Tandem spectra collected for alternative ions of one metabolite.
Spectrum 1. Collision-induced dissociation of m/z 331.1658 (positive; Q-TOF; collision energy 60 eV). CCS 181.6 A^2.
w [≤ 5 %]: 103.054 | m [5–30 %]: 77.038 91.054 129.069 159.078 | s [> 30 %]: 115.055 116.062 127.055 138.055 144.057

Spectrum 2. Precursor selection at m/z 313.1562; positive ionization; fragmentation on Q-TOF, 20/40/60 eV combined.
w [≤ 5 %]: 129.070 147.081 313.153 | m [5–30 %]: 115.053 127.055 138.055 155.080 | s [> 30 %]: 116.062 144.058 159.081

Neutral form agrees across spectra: 330.1585 from 331.1658 as [M+H]+, 330.1595 from 313.1562 as [M+H-H2O]+.
Which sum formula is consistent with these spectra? C18H22N2O4. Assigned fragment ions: from the [M+H-H2O]+ precursor, 159.081 C11H11O+, 144.058 C10H8O+, 138.055 C7H8NO2+, 127.055 C10H7+, 116.062 C9H8+. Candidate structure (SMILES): c1(C(=O)N2CC(O)CC2c2cccc(OC)c2)cc(C(C)C)on1. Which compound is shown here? 5-(3-methoxyphenyl)-1-[5-(propan-2-yl)-1,2-oxazole-3-carbonyl]pyrrolidin-3-ol.
